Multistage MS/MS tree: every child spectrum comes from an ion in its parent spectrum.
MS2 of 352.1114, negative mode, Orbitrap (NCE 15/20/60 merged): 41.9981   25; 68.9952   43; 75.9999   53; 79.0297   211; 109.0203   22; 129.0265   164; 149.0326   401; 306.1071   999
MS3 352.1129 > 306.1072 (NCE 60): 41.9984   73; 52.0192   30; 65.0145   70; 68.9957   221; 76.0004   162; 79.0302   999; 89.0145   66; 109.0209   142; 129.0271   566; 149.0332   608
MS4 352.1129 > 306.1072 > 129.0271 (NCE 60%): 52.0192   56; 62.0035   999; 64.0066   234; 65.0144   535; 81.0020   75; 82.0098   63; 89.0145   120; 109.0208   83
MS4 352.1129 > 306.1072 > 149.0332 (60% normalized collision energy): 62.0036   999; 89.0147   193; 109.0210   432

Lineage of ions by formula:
C13H17F3N3O5- -(CH2O2)-> C12H15F3N3O3- -(C7H12FNO3)-> C5H3F2N2-
C13H17F3N3O5- -(CH2O2)-> C12H15F3N3O3- -(C7H11NO3)-> C5H4F3N2-
Q: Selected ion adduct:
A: [M+HCOO]-
Q: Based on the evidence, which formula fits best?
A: C12H16F3N3O3
Q: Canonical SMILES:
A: Cc1c(C(=O)NC2(CCO)CCOC2)n[nH]c1C(F)(F)F
